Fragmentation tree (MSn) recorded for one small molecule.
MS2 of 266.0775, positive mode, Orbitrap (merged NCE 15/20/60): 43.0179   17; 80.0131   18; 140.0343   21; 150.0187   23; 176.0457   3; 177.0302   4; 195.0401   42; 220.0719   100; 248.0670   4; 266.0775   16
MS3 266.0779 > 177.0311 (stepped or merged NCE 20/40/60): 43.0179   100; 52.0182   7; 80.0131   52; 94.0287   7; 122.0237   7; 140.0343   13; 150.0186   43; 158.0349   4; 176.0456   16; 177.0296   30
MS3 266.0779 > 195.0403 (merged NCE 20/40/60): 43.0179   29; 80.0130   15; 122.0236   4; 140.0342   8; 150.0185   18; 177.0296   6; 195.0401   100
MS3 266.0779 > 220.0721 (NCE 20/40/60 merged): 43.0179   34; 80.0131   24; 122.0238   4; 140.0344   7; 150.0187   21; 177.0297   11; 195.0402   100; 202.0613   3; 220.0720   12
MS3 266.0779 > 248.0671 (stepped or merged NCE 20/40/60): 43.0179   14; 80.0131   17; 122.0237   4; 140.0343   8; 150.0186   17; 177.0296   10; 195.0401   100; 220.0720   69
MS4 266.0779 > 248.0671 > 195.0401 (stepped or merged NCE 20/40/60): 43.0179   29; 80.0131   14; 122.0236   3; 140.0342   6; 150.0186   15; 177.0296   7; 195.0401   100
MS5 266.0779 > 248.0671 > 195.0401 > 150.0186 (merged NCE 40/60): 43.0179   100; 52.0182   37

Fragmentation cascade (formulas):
C11H12N3O5+ -(CH2O2)-> C10H10N3O3+
C11H12N3O5+ -(H2O)-> C11H10N3O4+ -(C3H3N)-> C8H7N2O4+ -(CH3NO)-> C7H4NO3+
Adduct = [M+H]+
Formula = C11H11N3O5
Smiles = Cc1oc2nc[nH]c(=O)c2c1C(=O)NC(C)C(=O)O
